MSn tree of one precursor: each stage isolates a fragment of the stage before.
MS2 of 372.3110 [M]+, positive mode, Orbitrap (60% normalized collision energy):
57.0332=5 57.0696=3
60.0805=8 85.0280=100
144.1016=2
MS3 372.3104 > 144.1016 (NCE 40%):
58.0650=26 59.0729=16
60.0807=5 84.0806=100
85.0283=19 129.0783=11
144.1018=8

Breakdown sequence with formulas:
C21H42NO4+ -(C14H28O2)-> C7H14NO2+
{"formula": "C21H42NO4+", "class": "Quaternary ammonium salts", "smiles": "CCCCCCCCCCCCCC(=O)OC(CC(=O)O)C[N+](C)(C)C", "name": "Tetradecanoylcarnitine", "main_family": "Hominidae"}
